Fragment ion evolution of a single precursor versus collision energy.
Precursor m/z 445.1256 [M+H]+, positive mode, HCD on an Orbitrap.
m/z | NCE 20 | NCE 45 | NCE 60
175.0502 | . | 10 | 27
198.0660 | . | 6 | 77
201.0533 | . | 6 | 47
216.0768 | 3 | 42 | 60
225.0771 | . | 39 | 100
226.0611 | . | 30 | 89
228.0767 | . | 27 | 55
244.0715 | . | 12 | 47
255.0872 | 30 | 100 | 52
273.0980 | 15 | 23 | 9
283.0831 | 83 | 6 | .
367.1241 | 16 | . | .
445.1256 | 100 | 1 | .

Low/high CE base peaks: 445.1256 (C22H17N6O5+) / 225.0771 (C12H9N4O+).
Q: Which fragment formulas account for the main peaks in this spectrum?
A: 255.0872 C13H11N4O2+; 226.0611 C12H8N3O2+; 225.0771 C12H9N4O+; 175.0502 C9H7N2O2+
Q: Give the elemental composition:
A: C22H16N6O5
Q: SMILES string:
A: c1cc(-c2noc(Cn3cnc4c(cnn4-c4ccc(OC)cc4)c3=O)n2)cc2c1OCO2
